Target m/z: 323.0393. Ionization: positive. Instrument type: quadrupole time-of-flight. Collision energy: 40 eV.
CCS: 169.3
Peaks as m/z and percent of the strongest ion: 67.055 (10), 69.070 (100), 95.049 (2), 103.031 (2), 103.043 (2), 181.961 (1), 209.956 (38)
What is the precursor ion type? [M+H]+
Monoisotopic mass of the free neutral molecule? 322.0317
What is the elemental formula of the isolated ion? C14H16BrN2O2+
Formula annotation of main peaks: 209.956 C8H5BrNO+; 69.070 C5H9+; 67.055 C5H7+
What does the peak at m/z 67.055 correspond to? C5H7+
Which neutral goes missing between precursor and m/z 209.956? C6H11NO
Write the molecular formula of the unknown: C14H15BrN2O2
Count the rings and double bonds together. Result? 8
Notes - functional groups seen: amide, benzene ring, aryl bromide
Connectivity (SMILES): CC1(C(=O)NCc2nc3cc(Br)ccc3o2)CCC1
